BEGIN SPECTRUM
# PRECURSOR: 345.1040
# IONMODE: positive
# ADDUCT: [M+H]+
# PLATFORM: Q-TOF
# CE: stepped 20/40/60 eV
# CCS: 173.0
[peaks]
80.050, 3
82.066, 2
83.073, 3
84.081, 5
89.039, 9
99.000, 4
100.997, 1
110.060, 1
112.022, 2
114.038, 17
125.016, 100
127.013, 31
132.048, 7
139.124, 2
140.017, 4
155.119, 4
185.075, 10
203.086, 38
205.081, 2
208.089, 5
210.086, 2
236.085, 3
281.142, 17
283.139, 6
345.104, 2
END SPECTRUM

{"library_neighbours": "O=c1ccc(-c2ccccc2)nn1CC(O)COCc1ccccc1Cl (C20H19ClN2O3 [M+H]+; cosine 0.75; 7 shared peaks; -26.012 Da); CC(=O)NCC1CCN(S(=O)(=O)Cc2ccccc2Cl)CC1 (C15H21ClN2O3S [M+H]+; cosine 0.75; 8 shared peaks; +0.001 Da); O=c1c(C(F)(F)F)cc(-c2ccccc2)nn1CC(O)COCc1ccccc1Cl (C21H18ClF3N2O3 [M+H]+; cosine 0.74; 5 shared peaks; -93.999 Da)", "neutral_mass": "344.0961", "candidate_formulas": "C15H21ClN2O3S (+1.7 ppm), C11H11F3N8O2 (+3.0 ppm), C16H19F2O4P (-6.3 ppm), C17H19ClF2O3 (-6.8 ppm), C10H13FN8O5 (-7.5 ppm); 96 CHNOPSFCl formulas within 10 ppm", "formula": "C15H21ClN2O3S", "precursor_ion": "C15H22ClN2O3S+", "fragments": "203.086 C8H15N2O2S+; 185.075 C8H13N2OS+; 140.017 C6H6NOS+; 132.048 C5H10NOS+; 125.016 C7H6Cl+; 114.038 C5H8NS+; 89.039 C7H5+; 84.081 C5H10N+", "diagnostic_ions": "125.016 = chlorobenzyl, 84.081 = tetrahydropyridinium (piperidine type)", "groups": "amide; sulfonamide; benzene ring; piperidine; aryl chloride", "smiles": "CCNC(=O)C1CCCN(S(=O)(=O)Cc2ccccc2Cl)C1"}
